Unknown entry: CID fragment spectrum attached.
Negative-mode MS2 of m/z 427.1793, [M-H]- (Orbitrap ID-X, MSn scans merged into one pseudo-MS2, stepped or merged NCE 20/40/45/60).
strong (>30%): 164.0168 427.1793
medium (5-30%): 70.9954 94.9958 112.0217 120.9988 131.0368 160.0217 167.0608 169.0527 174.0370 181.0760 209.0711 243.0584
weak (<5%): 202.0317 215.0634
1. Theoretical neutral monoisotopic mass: 428.1882
2. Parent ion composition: C22H27N4O3S-
3. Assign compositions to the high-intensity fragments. 243.0584 C13H11N2OS-; 164.0168 C8H6NOS-; 120.9988 C6H3NS-; 112.0217 C5H6NS-; 94.9958 C5H3S-
4. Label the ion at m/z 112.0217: C5H6NS-
5. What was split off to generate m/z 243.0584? C9H16N2O2
6. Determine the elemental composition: C22H28N4O3S
7. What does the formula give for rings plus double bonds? 11
8. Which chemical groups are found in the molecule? lactam; ketone; tertiary amine; pyridine; thiazole
9. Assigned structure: CCN(CC)CCCN1C(=O)C(O)=C(C(=O)c2sc(C)nc2C)C1c1ccncc1
